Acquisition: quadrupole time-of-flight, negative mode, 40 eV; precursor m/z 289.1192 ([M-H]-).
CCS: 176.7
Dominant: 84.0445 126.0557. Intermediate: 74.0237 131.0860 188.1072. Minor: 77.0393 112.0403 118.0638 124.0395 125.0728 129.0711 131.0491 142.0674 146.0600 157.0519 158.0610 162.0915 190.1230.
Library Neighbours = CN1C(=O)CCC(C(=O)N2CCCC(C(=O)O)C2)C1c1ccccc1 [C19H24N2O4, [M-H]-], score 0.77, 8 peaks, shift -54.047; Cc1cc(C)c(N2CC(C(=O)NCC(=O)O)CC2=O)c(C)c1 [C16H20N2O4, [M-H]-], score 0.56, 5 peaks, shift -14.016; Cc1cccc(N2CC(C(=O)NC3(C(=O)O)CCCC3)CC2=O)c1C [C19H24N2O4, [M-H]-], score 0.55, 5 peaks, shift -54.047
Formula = C15H18N2O4
Fragments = 188.1072 C12H14NO-, 131.0860 C10H11-, 126.0557 C6H8NO2-, 84.0445 C4H6NO-, 74.0237 C2H4NO2-
Diagnostic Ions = 74.0237 = glycinate
Smiles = CN1C(=O)CCC(C(=O)NCC(=O)O)C1c1ccccc1
Name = 2-[(1-methyl-6-oxo-2-phenylpiperidin-3-yl)formamido]acetic acid
